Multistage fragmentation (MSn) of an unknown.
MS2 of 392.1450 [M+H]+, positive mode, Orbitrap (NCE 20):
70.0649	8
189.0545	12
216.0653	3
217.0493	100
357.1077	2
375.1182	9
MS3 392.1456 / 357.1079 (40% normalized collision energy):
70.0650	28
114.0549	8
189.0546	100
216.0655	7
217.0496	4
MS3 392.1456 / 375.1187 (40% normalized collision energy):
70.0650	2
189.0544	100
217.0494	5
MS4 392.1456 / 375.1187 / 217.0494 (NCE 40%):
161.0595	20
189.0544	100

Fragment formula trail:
C18H22N3O7+, minus H5NO gives C18H17N2O6+
C18H22N3O7+, minus H3N gives C18H19N2O7+, minus C6H10N2O3 gives C12H9O4+
FORMULA	C18H21N3O7
SMILES	Cc1c(CC(=O)NC(CCCNC(N)=O)C(=O)O)c(=O)oc2cc(O)ccc12
NAME	EiM07-20341
